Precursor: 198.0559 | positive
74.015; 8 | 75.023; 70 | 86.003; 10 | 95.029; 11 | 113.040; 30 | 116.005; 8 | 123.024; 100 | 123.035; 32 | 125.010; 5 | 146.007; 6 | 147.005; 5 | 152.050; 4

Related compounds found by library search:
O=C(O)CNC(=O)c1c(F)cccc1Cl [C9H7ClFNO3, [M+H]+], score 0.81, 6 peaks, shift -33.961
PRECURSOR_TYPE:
[M+H]+
Calculate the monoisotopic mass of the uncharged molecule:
197.0488
Anyone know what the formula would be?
C9H8FNO3
Q: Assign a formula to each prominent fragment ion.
152.050 C8H7FNO+; 123.024 C7H4FO+; 95.029 C6H4F+; 75.023 C6H3+; 74.015 C6H2+
Parent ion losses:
CH2O2 (formic acid (or H2O + CO)) to 152.050, C2H5NO2 (glycine) to 123.024
Proposed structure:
O=C(O)CNC(=O)c1ccccc1F
MS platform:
Orbitrap ID-X, MSn scans merged into one pseudo-MS2
CE:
merged NCE 15/20/40/60
